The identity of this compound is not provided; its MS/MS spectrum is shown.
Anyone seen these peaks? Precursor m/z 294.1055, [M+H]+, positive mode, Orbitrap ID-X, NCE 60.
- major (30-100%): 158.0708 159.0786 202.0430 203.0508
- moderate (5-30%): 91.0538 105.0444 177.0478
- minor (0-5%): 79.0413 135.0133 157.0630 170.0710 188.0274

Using [M+H]+, the arithmetic 294.1055 - 1.0073 gives 293.0982 Da for M.
5 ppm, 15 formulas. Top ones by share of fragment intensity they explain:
C7H13F2N9S -0.2 ppm, 100%
C9H11N9O3 -0.9 ppm, 99%
C9H16F5N3S -1.0 ppm, 74%
C17H15N3S -1.5 ppm, 100%
C14H13F2N3O2 +2.2 ppm, 58%
Tied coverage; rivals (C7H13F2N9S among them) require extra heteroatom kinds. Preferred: C17H15N3S, -1.5 ppm, RDBE 12.
Main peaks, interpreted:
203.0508 C10H9N3S+, loss of C7H7
202.0430 C10H8N3S+, loss of toluene (C7H8)
188.0274 C9H6N3S+, loss of C8H10
158.0708 C9H8N3+, loss of C8H8S
91.0538 C7H7+, loss of C10H9N3S; benzyl/tropylium
79.0413 C5H5N+, loss of C12H11N2S
Solution: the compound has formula C17H15N3S and SMILES c1(C)cc(SCc2ccccc2)nc(-c2cccnc2)n1.
